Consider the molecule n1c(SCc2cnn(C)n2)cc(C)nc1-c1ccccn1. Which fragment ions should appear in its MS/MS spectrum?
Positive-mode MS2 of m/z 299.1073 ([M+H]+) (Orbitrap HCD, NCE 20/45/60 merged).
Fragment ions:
strong (>30%): 96.055 [C4H6N3+] 299.107 [C14H15N6S+]
medium (5-30%): 69.044 203.051 [C10H9N3S+]
weak (<5%): 42.034 114.066 159.079 204.059 [C10H10N3S+]
